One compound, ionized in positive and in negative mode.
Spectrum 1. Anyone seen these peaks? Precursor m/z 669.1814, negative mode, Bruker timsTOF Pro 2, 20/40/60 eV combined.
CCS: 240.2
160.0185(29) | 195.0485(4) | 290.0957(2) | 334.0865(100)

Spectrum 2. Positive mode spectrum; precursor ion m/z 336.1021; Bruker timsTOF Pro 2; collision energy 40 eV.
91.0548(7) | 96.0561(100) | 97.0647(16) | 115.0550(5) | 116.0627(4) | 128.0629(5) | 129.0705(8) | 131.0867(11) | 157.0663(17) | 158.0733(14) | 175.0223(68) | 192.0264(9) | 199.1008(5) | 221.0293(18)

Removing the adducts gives 335.0943 from 669.1814 as [2M-H]-; 335.0948 from 336.1021 as [M+H]+.
{"formula": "C15H17N3O4S", "fragments": "from the [2M-H]- precursor, 334.0865 C15H16N3O4S-; 195.0485 C10H11O2S-; 160.0185 C4H6N3O2S-", "smiles": "O=C(O)c1cc2c(c(S(=O)(=O)Nc3cnn(C)c3)c1)CCCC2"}
